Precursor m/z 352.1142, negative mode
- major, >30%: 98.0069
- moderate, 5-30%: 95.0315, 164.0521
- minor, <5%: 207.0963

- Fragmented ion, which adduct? [M+HCOO]-
- Formula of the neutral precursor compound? C15H18FN3OS
- Ion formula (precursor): C16H19FN3O3S-
- Fragment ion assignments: 164.0521 C9H7FNO-; 98.0069 C4H4NS-; 95.0315 C6H4F-
- Top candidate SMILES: Cc1csc(C(C)NC(=O)NC(C)c2ccc(F)cc2)n1
- Which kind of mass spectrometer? Bruker timsTOF Pro 2
- CE: 40 eV
- CCS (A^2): 186.5
